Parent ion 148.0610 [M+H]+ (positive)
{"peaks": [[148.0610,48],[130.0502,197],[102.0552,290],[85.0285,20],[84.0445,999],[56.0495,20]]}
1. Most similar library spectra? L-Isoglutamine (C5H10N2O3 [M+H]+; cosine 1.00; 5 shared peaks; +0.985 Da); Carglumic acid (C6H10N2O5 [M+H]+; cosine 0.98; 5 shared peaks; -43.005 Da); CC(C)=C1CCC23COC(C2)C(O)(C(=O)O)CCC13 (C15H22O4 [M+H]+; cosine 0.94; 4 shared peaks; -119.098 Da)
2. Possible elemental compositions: C5H9NO4 (+3.8 ppm)
3. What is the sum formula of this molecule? C5H9NO4
4. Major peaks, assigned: 130.0502 C5H8NO3+, 102.0552 C4H8NO2+, 84.0445 C4H6NO+
5. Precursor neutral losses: H2O (water) to 130.0502; CH2O2 (formic acid (or H2O + CO)) to 102.0552
6. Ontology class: Organic acids and derivatives > Carboxylic acids and derivatives > Amino acids, peptides, and analogues
7. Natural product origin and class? Amino acids and Peptides / Small peptides / Aminoacids
8. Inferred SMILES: C(=O)(O)C(N)CCC(=O)O
9. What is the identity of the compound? D-glutamic acid
10. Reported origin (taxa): Caenorhabditis elegans, Pisum sativum, Escherichia coli, Vicia faba and others
11. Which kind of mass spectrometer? Orbitrap ID-X
12. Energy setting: 20% (normalized)
